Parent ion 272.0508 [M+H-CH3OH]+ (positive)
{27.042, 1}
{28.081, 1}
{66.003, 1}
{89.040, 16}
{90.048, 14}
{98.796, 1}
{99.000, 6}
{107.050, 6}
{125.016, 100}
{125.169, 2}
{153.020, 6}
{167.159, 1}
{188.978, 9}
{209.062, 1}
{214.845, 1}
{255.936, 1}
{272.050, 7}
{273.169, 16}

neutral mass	303.0696
formula	C13H18ClNO3S
fragments	188.978 C7H6ClO2S+; 125.016 C7H6Cl+; 90.048 C7H6+; 89.040 C7H5+
diagnostic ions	125.016 = chlorobenzyl
smiles	COCC1(NS(=O)(=O)c2cccc(Cl)c2C)CCC1
instrument	Bruker timsTOF Pro 2
collision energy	stepped 20/40/60 eV
ccs	155.0
